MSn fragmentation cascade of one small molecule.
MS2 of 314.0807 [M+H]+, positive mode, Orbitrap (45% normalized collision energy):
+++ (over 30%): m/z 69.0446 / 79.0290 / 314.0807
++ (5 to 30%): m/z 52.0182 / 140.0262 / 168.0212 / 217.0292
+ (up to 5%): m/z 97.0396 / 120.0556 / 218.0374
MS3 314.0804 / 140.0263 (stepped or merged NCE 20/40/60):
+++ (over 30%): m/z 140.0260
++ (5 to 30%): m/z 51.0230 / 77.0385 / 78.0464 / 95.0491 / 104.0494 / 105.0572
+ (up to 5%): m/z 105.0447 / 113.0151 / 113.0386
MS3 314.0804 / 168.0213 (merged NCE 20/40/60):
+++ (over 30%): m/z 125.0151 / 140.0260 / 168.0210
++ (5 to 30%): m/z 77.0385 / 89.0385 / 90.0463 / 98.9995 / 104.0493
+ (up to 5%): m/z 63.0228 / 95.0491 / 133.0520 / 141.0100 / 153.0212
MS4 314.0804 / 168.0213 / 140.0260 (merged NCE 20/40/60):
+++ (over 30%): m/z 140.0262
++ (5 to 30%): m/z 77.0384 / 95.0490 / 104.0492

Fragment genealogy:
C15H13ClN5O+, minus C8H6N4O gives C7H7ClN+
C15H13ClN5O+, minus C7H6N4 gives C8H7ClNO+, minus CO gives C7H7ClN+
formula	C15H12ClN5O
smiles	Cc1c(Cl)cccc1NC(=O)c1ccc(-n2ccnc2)nn1
